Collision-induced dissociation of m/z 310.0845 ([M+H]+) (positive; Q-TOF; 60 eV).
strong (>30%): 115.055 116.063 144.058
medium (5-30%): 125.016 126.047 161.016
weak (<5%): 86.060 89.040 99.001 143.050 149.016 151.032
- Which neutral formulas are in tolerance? C14H8FN7O (-0.7 ppm), C15H16ClNO4 (+1.4 ppm), C13H12F5NO2 (-5.2 ppm), C14H11N7S (-7.9 ppm); 56 CHNOPSFCl formulas within 10 ppm
- Composition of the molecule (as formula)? C15H16ClNO4
- Assigned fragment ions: 161.016 C10H6Cl+, 126.047 C10H6+, 125.016 C7H6Cl+, 116.063 C9H8+, 115.055 C9H7+, 89.040 C7H5+, 86.060 C4H8NO+
- Annotation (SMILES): O=C(O)C1CN(C(=O)C2CC2c2cccc(Cl)c2)CCO1
- Exam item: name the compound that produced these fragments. 4-[2-(3-chlorophenyl)cyclopropanecarbonyl]morpholine-2-carboxylic acid
